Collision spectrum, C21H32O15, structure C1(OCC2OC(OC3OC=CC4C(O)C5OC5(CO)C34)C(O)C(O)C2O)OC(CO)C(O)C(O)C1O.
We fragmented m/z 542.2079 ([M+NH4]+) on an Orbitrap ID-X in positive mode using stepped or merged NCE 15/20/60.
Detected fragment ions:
81.0694 179
91.0538 274
119.0487 418
137.0594 182
147.0437 287
165.0545 999
183.0652 184
327.1085 136
